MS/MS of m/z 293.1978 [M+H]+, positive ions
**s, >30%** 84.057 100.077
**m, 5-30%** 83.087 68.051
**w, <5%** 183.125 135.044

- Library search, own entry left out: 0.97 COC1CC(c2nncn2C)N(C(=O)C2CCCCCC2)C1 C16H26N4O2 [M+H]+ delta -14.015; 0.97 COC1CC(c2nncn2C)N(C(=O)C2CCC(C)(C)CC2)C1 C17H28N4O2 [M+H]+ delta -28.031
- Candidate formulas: C15H24N4O2 (+2.0 ppm), C13H29N2O3P (-3.6 ppm), C14H29ClN2O2 (-4.2 ppm), C10H25ClN8 (+5.0 ppm), C14H28O6 (+6.6 ppm); 10 CHNOPSFCl formulas within 10 ppm
- Which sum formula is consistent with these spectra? C15H24N4O2
- Which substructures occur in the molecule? amide; methoxy; pyrrolidine
- SMILES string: COC1CC(c2nncn2C)N(C(=O)C2CCCCC2)C1
- What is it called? 3-[(2S,4R)-1-cyclohexanecarbonyl-4-methoxypyrrolidin-2-yl]-4-methyl-4H-1,2,4-triazole
- Instrument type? Bruker timsTOF Pro 2
- Which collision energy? 40 eV
- CCS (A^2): 172.9
